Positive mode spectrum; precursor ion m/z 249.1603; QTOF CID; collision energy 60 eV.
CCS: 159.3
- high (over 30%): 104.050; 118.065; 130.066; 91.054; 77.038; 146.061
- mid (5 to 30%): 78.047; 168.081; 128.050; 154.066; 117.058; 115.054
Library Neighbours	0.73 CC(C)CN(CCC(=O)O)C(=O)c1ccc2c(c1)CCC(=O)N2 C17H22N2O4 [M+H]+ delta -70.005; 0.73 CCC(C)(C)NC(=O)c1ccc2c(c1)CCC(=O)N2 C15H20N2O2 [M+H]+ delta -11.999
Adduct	[M+H]+
Candidate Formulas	C7H20N8S (-0.6 ppm), C14H20N2O2 (+2.2 ppm), C11H21FN2O3 (-2.4 ppm), C7H17FN8O (+8.4 ppm); 7 CHNOPSFCl formulas within 10 ppm
Formula	C14H20N2O2
Fragments	130.066 C9H8N+, 118.065 C8H8N+, 104.050 C7H6N+, 91.054 C7H7+, 77.038 C6H5+
Diagnostic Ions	77.038 = phenyl
Rdbe	6
Smiles	C=CCCCNc1ccccc1C(=O)NCCO
Name	N-(2-hydroxyethyl)-2-[(pent-4-en-1-yl)amino]benzamide
